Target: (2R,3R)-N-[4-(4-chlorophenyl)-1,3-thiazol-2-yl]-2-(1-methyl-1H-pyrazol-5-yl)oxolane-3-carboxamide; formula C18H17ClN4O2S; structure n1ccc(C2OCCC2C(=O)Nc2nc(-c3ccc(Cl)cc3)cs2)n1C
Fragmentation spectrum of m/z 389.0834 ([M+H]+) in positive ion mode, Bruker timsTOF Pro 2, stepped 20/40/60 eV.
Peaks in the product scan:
moz 125.016, ab 2; moz 133.011, ab 4; moz 134.019, ab 15; moz 153.103, ab 23; moz 168.988, ab 4; moz 175.009, ab 4; moz 202.020, ab 3; moz 211.010, ab 3; moz 236.989, ab 100; moz 389.084, ab 4
CCS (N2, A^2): 192.8
